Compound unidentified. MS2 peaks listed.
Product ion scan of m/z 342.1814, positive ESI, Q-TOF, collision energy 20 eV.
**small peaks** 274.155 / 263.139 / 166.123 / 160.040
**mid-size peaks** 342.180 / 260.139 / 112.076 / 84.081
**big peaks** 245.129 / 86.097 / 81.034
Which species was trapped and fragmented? [M+H]+. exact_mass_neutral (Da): 341.1739. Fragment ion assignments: 245.129 C14H17N2O2+, 112.076 C6H10NO+, 86.097 C5H12N+, 84.081 C5H10N+, 81.034 C5H5O+. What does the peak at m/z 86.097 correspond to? C5H12N+. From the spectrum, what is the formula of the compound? C19H23N3O3. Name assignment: N-[(3-{[(furan-2-yl)methyl]carbamoyl}phenyl)methyl]-3-methylpyrrolidine-1-carboxamide. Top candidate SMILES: N1(C(=O)NCc2cccc(C(=O)NCc3ccco3)c2)CCC(C)C1.
